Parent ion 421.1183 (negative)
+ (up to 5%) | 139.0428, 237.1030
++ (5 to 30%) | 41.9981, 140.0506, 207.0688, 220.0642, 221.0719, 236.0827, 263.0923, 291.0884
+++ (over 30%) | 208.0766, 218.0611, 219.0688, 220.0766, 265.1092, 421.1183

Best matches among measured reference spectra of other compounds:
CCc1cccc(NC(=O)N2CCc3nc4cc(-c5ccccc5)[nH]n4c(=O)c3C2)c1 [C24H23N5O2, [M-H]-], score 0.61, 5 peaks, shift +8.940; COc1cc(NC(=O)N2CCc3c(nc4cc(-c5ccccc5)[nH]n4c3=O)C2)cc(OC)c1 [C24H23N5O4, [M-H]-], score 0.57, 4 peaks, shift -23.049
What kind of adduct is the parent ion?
[M-H]-
Formula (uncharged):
C21H19ClN6O2
Annotated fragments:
265.1092 C15H13N4O-; 221.0719 C14H9N2O-; 41.9981 CNO-
Which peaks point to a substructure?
41.9981 = cyanate
SMILES:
CCn1cc(Cl)c(C(=O)N2CCc3c(nc4cc(-c5ccccc5)[nH]n4c3=O)C2)n1
MS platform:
Orbitrap ID-X, MSn scans merged into one pseudo-MS2
Which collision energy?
merged NCE 20/40/60
